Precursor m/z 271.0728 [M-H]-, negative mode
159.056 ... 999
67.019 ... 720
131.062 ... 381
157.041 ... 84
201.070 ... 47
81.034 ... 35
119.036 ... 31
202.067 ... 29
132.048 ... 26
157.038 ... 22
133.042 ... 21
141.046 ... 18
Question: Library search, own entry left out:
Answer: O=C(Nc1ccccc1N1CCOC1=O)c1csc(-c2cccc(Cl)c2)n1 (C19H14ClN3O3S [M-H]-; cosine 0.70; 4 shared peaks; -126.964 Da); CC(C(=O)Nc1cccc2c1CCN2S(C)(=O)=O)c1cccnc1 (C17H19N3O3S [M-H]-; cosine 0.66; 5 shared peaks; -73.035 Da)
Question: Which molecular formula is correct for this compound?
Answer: C14H12N2O4
Question: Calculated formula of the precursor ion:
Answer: C14H11N2O4-
Question: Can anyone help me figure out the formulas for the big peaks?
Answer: 201.070 C11H9N2O2-, 67.019 C4H3O-
Question: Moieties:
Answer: amide; carbamate; benzene ring; furan
Question: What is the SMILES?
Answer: O=C(Nc1cccc(N2CCOC2=O)c1)c1ccco1
Question: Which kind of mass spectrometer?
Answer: Bruker timsTOF Pro 2
Question: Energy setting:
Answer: 40 eV
Question: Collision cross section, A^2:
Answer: 165.2
